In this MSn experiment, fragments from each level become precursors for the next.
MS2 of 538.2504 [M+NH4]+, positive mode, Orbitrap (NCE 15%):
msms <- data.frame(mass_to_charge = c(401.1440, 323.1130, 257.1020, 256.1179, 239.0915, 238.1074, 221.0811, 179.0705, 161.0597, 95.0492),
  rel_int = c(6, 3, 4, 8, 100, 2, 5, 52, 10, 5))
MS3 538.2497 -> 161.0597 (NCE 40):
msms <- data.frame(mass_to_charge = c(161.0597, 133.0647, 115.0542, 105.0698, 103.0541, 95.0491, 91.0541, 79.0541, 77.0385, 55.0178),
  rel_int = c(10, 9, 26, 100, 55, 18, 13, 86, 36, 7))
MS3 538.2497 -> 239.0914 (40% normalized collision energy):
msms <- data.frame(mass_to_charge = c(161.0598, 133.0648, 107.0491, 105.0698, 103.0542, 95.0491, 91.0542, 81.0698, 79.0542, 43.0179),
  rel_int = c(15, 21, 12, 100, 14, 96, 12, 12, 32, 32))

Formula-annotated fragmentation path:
C23H40NO13+ -(C13H31NO11)-> C10H9O2+
C23H40NO13+ -(C11H25NO8)-> C12H15O5+
formula	C23H36O13
class	Terpene glycosides
np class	Terpenoids > Monoterpenoids
smiles	CC(=O)OCC1(O)C(O)CC2C(COC3OC(CO)C(O)C(O)C3O)=COC(OC(=O)CC(C)C)C21
